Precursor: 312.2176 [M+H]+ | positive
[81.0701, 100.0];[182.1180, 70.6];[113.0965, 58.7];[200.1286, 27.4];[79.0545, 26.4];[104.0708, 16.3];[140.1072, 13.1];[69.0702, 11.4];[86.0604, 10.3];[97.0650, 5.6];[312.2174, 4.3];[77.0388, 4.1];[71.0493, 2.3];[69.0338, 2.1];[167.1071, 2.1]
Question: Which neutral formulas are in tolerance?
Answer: C17H29NO4 (+2.1 ppm), C18H25N5 (-2.2 ppm), C15H31F2NOS (+2.8 ppm); 13 CHNOPSFCl formulas within 10 ppm
Question: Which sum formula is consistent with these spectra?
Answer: C17H29NO4
Question: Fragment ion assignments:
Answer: 200.1286 C10H18NO3+, 182.1180 C10H16NO2+, 140.1072 C8H14NO+, 113.0965 C7H13O+, 104.0708 C4H10NO2+, 81.0701 C6H9+, 79.0545 C6H7+, 69.0702 C5H9+
Question: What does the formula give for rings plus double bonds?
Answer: 4
Question: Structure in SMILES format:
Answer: COC1CCCC(OC(=O)CC(C)NC(=O)C2CCCC2)C1
Question: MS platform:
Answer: Bruker timsTOF Pro 2
Question: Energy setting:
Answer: 20/40/60 eV combined
Question: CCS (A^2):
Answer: 179.6
